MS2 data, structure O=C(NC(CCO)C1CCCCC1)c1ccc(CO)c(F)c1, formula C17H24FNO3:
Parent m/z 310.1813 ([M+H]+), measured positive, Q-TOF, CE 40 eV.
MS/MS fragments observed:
mzs = { 77.040,79.055,81.071,95.086,97.045,107.030,109.046,123.025,123.118,125.040,140.051,153.036,170.062 };
intensities = { 2,6,34,10,7,20,28,4,3,4,11,100,32 };
annotation = ["","C6H7+","C6H9+","C7H11+","C6H6F+","C7H4F+","C7H6F+","C7H4FO+","C9H15+","C7H6FO+","C7H7FNO+","C8H6FO2+","C8H9FNO2+"]
Ion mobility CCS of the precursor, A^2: 177.8
